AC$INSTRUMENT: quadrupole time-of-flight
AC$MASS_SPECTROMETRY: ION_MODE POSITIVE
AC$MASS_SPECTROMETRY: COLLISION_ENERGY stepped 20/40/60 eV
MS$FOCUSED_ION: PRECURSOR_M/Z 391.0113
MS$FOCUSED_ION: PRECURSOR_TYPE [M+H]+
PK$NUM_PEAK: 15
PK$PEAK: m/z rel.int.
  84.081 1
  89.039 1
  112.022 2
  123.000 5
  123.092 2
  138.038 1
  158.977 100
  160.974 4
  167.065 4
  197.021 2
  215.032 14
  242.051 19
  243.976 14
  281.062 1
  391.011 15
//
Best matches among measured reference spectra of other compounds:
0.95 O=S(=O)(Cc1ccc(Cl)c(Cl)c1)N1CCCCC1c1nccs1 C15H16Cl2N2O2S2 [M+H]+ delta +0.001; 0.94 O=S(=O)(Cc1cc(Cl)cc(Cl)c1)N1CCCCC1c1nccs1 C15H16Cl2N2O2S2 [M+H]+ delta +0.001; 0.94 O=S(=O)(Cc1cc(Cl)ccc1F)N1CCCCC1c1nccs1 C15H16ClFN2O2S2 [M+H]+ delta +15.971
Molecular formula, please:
C15H16Cl2N2O2S2
Top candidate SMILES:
O=S(=O)(Cc1c(Cl)cccc1Cl)N1CCCCC1c1nccs1
